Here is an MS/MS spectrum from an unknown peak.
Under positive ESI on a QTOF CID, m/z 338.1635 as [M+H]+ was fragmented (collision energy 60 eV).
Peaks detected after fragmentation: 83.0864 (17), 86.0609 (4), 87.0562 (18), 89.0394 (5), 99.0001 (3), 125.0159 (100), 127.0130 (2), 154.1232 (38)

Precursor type [M+H]+; M(neutral) = 338.1635 - 1.0073 = 337.1562 Da.
Formula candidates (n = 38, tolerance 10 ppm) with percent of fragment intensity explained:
C12H21F2N5O4 +0.2 ppm, 100%
C17H24ClN3O2 +1.5 ppm, 100%
C16H24N3O3P +2.1 ppm, 100%
The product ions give C17H24ClN3O2 and C12H21F2N5O4 the same support; formula: C17H24ClN3O2 (+1.5 ppm, RDBE 7).
My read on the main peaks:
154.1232 C9H16NO+, loss of C8H9ClN2O
125.0159 C7H6Cl+, loss of C10H19N3O2; chlorobenzyl
89.0394 C7H5+, loss of C10H20ClN3O2
87.0562 C3H7N2O+, loss of C14H18ClNO
86.0609 C4H8NO+, loss of C13H17ClN2O
83.0864 C6H11+, loss of C11H14ClN3O2
For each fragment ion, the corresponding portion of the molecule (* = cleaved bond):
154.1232 *CCNC(=O)CC1CCCC1
125.0159 *Cc1ccccc1Cl
89.0394 *Cc1ccccc1*
86.0609 *CCNC(=O)C*
The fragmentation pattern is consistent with O=C(CC1CCCC1)NCCNC(=O)NCc1ccccc1Cl, formula C17H24ClN3O2.
